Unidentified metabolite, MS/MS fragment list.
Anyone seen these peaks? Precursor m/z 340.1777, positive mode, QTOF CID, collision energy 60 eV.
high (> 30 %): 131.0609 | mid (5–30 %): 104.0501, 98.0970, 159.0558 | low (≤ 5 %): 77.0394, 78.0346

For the [M+H]+ case the neutral comes to 340.1777 - 1.0073 = 339.1704 Da.
Elemental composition C18H21N5O2 (+2.6 ppm, RDBE 11), picked from 33 formulas within 10 ppm.
Taking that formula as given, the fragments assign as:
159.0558 C9H7N2O+, loss of C9H15N3O
131.0609 C8H7N2+, loss of C10H15N3O2
104.0501 C7H6N+, loss of C11H16N4O2
98.0970 C6H12N+, loss of C12H10N4O2
Explained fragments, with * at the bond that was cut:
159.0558 *C(=O)Cc1c[nH]c2ncccc12
131.0609 *Cc1c[nH]c2ncccc12
98.0970 *C1CCCCCN1*
Hence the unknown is Cc1nc(C2CCCCCN2C(=O)Cc2c[nH]c3ncccc23)no1, corresponding to C18H21N5O2.
